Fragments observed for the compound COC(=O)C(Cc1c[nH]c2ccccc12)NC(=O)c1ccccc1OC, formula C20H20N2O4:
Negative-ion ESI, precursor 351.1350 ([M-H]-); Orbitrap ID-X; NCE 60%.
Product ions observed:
<pre>
41.9979,14.6 (CNO-)
98.9953,24.7
102.0339,59.4 (C7H4N-)
119.0492,100.0 (C8H7O-)
120.0444,13.9 (C7H6NO-)
131.0366,6.1 (C8H5NO-)
175.0260,63.3
190.0492,9.0 (C10H8NO3-)
</pre>
